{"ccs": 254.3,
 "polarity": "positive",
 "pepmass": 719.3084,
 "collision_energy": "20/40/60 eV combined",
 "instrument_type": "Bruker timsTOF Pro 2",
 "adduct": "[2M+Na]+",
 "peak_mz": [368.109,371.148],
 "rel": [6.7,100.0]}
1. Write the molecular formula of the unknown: C20H20N4O2
2. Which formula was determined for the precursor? C40H40N8NaO4+
3. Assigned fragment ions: 371.148 C20H20N4NaO2+
